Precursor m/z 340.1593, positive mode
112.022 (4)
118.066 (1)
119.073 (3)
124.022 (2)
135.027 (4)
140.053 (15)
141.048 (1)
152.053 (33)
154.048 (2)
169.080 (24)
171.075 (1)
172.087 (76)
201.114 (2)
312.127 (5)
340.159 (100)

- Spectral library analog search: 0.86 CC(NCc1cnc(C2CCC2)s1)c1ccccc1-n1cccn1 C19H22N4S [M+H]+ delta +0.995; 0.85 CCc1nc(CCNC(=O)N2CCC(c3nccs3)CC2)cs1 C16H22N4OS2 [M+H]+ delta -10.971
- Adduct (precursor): [M+H]+
- Identify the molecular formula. C18H21N5S
- Precursor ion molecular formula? C18H22N5S+
- Which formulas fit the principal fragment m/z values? 312.127 C16H18N5S+, 172.087 C10H10N3+, 169.080 C8H13N2S+, 152.053 C8H10NS+, 140.053 C7H10NS+
- Losses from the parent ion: C2H4 (ethylene) to 312.127
- Which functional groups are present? secondary amine, benzene ring, thiazole
- Any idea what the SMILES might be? CC(NCc1cnc(C2CCC2)s1)c1ccc(-n2cncn2)cc1
- Which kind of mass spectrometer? Bruker timsTOF Pro 2
- CE: 20 eV
- Collision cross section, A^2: 172.9
